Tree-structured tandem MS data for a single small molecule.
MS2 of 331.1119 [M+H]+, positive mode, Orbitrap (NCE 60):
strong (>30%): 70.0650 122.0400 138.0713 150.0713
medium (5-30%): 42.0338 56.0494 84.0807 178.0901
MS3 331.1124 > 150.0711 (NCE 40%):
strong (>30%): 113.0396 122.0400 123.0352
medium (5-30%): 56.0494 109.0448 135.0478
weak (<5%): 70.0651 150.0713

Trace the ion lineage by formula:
C14H20FN2O4S+ -(C5H11NO4S)-> C9H9FN+
FORMULA: C14H19FN2O4S
SMILES: O=C(O)CS(=O)(=O)CCN1CCN(c2ccc(F)cc2)CC1
